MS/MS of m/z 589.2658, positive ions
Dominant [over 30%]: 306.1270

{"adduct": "[2M+Na]+", "neutral_mass": "283.1384", "formula": "C15H19F2NO2", "precursor_ion": "C30H38F4N2NaO4+", "instrument": "Bruker timsTOF Pro 2", "collision_energy": "60 eV", "ccs": "240.4"}
